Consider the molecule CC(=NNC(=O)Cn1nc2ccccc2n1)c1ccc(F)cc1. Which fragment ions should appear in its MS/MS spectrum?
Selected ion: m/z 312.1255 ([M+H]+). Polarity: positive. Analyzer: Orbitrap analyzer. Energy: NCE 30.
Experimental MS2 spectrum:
+++, > 30 %: 193.0772
++, 5–30 %: 165.0823 / 151.0666 / 136.0557 / 120.0556
+, ≤ 5 %: 312.1253 / 109.0448
